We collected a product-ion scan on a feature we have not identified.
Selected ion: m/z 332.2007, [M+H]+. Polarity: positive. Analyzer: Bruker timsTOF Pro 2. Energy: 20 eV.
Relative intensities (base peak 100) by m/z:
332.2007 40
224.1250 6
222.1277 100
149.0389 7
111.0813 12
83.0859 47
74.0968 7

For [M+H]+ the neutral molecule weighs 332.2007 - 1.0073 = 331.1934.
Even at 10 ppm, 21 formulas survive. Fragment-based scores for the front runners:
C23H25NO -0.6 ppm, 97%
C13H23F2N7O +0.6 ppm, 96%
C15H29N3O3S +1.4 ppm, 96%
C11H25N9OS +9.5 ppm, 96%
Equal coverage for C15H29N3O3S and C23H25NO in the MS/MS; the formula we report is C15H29N3O3S (+1.4 ppm, RDBE 3).
The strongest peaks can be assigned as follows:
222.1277 C8H20N3O2S+, loss of C7H10O
111.0813 C7H11O+, loss of C8H19N3O2S
83.0859 C6H11+, loss of C9H19N3O3S
74.0968 C4H12N+, loss of C11H18N2O3S
Fragment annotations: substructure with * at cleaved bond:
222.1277 *N1CCN(S(=O)(=O)N(CC)CC)CC1
111.0813 *C(=O)C1CCCCC1
83.0859 *C1CCCCC1
74.0968 *N(CC)CC
The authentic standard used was 4-cyclohexanecarbonyl-N,N-diethylpiperazine-1-sulfonamide, C15H29N3O3S, SMILES CCN(CC)S(=O)(=O)N1CCN(C(=O)C2CCCCC2)CC1.
